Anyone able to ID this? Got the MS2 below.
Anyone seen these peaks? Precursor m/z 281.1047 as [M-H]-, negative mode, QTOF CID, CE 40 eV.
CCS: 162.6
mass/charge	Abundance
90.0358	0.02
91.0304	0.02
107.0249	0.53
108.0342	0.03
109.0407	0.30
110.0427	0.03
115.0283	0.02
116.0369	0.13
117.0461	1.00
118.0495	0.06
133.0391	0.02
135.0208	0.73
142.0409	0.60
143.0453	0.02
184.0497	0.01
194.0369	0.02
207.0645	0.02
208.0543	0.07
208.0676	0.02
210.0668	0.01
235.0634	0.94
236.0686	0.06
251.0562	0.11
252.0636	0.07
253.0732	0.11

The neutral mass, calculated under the [M-H]- assumption, is 281.1047 + 1.0073 = 282.1120 Da.
Formula: C15H14N4O2, +1.1 ppm, RDBE 11 (one of 27 candidates at 10 ppm).
Assign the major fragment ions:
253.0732 C13H9N4O2-, loss of ethylene (C2H4)
251.0562 C13H7N4O2-, loss of C2H6
235.0634 C13H7N4O-, loss of ethanol (C2H6O)
142.0409 C8H4N3-, loss of C7H9NO2
135.0208 C6H3N2O2-, loss of C9H10N2
117.0461 C7H5N2-, loss of C8H8N2O2
116.0369 C7H4N2-, loss of C8H9N2O2
109.0407 C5H5N2O-, loss of C10H8N2O
107.0249 C5H3N2O-, loss of C10H10N2O
This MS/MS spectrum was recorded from c1ccnc(OCC)c1NC(=O)c1cccc2cn[nH]c12, which has the formula C15H14N4O2.
